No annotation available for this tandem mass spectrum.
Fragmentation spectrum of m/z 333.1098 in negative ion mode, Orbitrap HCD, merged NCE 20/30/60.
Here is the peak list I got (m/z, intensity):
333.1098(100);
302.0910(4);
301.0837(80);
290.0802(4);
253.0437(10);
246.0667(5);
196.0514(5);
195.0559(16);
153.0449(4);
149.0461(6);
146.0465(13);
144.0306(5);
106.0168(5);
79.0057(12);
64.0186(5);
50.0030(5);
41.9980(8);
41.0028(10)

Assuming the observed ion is [M-H]-, M is 333.1098 + 1.0073 = 334.1171 Da.
Even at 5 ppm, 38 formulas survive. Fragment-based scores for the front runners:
C17H22N2OS2 -0.8 ppm, 81%
C9H15F5N6O2 -1.8 ppm, 78%
C17H14N6O2 -2.2 ppm, 95%
C9H16ClFN10O -3.1 ppm, 92%
C10H19F4N4O2P -3.3 ppm, 90%
Parsimony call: C17H14N6O2 (-2.2 ppm, RDBE 14) beats C9H16ClFN10O, which covers the fragments equally but needs more heteroatom kinds.
Fragment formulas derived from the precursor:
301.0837 C16H9N6O-, loss of methanol (CH4O)
153.0449 C10H5N2-, loss of C7H8N4O2
149.0461 C6H5N4O-, loss of C11H8N2O
146.0465 C6H4N5-, loss of C11H9NO2
144.0306 C6H2N5-, loss of C11H11NO2
41.9980 CNO-, loss of C16H13N5O; cyanate
41.0028 C2HO-, loss of C15H12N6O
Bond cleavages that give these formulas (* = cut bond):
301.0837 *c1ccc2nnc(CNC(=O)c3ccc4ncccc4c3)n2n1
149.0461 *c1nnc2ccc(OC)nn12
146.0465 *NCc1nnc2ccc(*)nn12
144.0306 *NCc1nnc2ccc(*)nn12
Compound: COc1ccc2nnc(CNC(=O)c3ccc4ncccc4c3)n2n1; Formula: C17H14N6O2
